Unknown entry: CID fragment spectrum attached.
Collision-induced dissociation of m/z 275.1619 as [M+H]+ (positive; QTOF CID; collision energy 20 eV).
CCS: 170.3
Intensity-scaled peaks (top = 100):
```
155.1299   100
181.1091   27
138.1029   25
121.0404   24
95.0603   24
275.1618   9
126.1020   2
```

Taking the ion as [M+H]+, the neutral mass is 275.1619 - 1.0073 = 274.1546 Da.
Exam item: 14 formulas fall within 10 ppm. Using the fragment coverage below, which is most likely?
C13H18N6O +1.5 ppm, 100%
C10H19FN6O2 -2.7 ppm, 100%
C11H23N4O2P -4.5 ppm, 88%
C12H23ClN4O -5.2 ppm, 75%
C12H22N2O5 +6.4 ppm, 88%
Tied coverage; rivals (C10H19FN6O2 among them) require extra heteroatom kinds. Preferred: C13H18N6O, +1.5 ppm, RDBE 8.
So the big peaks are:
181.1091 C8H13N4O+, loss of C5H6N2
155.1299 C7H15N4+, loss of C6H4N2O
138.1029 C7H12N3+, loss of C6H7N3O
121.0404 C6H5N2O+, loss of C7H14N4
95.0603 C5H7N2+, loss of C8H12N4O
Substructures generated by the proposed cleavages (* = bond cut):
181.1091 *C(=O)NCc1nnc(C(C)C)n1C
155.1299 *NCc1nnc(C(C)C)n1C
138.1029 *Cc1nnc(C(C)C)n1C
121.0404 *C(=O)Nc1ccncc1
Note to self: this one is CC(C)c1nnc(CNC(=O)Nc2ccncc2)n1C, C13H18N6O.
